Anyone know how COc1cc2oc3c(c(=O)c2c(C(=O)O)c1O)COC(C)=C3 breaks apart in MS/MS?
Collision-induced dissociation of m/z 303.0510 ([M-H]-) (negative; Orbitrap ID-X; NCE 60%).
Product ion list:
201.019 999 C11H5O4-
173.024 577 C10H5O3-
145.029 245 C9H5O2-
172.053 236
229.014 194 C12H5O5-
157.029 188 C10H5O2-
188.048 177 C11H8O3-
171.045 174
215.035 173 C12H7O4-
144.058 150
216.042 145 C12H8O4-
187.040 111 C11H7O3-
147.045 87 C9H7O2-
244.037 83 C13H8O5-
129.034 79
174.032 71 C10H6O3-
159.045 70 C10H7O2-
117.034 51
146.037 48 C9H6O2-
199.039 41 C12H7O3-
